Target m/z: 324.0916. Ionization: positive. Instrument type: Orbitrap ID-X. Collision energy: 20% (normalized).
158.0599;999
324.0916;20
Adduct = [M+H]+
Neutral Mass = 323.0841
Formula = C16H13N5OS
Precursor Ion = C16H14N5OS+
Fragments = 158.0599 C10H8NO+
Smiles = c1cn(C)c2cccc(C(=O)Nc3cn[nH]c3-c3nccs3)c12
